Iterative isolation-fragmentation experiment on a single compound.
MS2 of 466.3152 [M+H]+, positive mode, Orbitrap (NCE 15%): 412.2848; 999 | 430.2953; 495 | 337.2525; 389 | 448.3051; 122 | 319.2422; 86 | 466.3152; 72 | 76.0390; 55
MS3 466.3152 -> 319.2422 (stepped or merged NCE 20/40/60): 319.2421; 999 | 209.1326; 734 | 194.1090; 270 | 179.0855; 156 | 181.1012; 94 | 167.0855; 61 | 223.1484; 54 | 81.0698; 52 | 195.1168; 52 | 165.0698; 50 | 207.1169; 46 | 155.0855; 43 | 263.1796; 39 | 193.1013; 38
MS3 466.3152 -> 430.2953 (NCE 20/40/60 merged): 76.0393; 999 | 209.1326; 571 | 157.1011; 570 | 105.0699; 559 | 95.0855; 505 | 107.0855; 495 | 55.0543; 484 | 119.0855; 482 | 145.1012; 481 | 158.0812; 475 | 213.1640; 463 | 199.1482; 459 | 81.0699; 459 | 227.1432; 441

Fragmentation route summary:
C26H44NO6+ -(H4O2)-> C26H40NO4+
FORMULA: C26H43NO6
CLASS: Lipids and lipid-like molecules > Steroids and steroid derivatives > Bile acids, alcohols and derivatives
NP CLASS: Terpenoids; Steroids; Cholane steroids
NAME: Glycocholic acid
SMILES: CC(CCC(=O)NCC(=O)O)C1CCC2C3C(O)CC4CC(O)CCC4(C)C3CC(O)C12C
